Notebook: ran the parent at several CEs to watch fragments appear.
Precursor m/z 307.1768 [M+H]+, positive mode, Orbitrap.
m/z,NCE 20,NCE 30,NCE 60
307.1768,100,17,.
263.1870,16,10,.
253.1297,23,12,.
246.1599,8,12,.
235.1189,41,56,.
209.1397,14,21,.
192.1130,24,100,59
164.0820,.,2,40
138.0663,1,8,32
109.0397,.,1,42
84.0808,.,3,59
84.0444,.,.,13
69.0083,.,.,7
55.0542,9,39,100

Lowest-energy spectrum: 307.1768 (C15H23N4O3+) on top. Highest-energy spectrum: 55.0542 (C4H7+) on top.
Product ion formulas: 263.1870 C14H23N4O+; 253.1297 C11H17N4O3+; 235.1189 C11H15N4O2+; 209.1397 C10H17N4O+; 192.1130 C10H14N3O+; 164.0820 C8H10N3O+; 138.0663 C6H8N3O+; 109.0397 C5H5N2O+
Give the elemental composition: C15H22N4O3
Give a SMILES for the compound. Cc1cc(=O)[nH]c(N2CCCC(NC(=O)OCC3CC3)C2)n1
